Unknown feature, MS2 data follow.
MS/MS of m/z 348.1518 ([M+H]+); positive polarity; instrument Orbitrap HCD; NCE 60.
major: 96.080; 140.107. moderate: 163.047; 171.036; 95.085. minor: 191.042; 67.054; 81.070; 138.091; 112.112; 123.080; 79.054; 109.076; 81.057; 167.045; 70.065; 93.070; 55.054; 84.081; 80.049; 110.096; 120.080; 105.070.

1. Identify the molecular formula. C15H20F3N3O3
2. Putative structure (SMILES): O=C(Cc1cc(C(F)(F)F)nn1C)N1CCCC(CCC(=O)O)C1
